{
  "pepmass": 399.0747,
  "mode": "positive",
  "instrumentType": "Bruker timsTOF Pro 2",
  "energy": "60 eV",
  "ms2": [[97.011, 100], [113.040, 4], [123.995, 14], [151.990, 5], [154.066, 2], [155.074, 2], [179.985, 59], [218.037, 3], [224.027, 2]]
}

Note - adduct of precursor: [M+H]+. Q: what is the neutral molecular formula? C18H17ClF2N2O2S. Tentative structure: CC(F)(F)C1(C(=O)Nc2ccc(Cl)c(C(=O)NCc3cccs3)c2)CC1. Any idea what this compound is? 2-chloro-5-[1-(1,1-difluoroethyl)cyclopropaneamido]-N-[(thiophen-2-yl)methyl]benzamide.
